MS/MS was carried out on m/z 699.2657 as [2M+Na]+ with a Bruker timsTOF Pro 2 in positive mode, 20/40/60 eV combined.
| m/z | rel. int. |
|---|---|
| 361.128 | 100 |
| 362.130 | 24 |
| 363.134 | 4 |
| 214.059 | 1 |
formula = C18H18N4O3
precursor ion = C36H36N8NaO6+
groups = ester, amide, benzene ring, pyrazole, pyrimidine
name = benzyl 2-({5,7-dimethylpyrazolo[1,5-a]pyrimidin-3-yl}formamido)acetate
smiles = O=C(NCC(=O)OCc1ccccc1)c1cnn2c(C)cc(C)nc12
